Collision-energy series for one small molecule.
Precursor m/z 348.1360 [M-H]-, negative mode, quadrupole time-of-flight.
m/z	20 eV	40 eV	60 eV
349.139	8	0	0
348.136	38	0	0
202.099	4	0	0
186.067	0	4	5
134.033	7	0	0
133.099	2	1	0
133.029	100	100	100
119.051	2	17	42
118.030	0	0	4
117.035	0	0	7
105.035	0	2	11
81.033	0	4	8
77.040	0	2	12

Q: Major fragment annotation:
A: 133.029 C8H5O2-; 119.051 C8H7O-; 105.035 C7H5O-; 77.040 C6H5-
Q: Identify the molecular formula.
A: C20H19N3O3
Q: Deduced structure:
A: COc1ccc(Cn2nccc2NC(=O)C2COc3ccccc32)cc1
